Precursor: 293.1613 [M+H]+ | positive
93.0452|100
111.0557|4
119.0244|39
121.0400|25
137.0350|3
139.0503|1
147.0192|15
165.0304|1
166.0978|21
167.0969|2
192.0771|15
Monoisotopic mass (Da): 292.1535. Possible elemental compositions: C14H20N4O3 (+1.7 ppm), C13H25ClN2O3 (-4.6 ppm), C13H24O7 (+6.2 ppm), C12H17FN8 (-6.8 ppm); 14 CHNOPSFCl formulas within 10 ppm. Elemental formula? C14H20N4O3. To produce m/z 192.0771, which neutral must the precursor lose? C5H11NO. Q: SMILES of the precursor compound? CN(C)C(=O)c1cc(NC(=O)NCC2CCCO2)ccn1. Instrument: Bruker timsTOF Pro 2. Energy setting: 40 eV. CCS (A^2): 170.1.
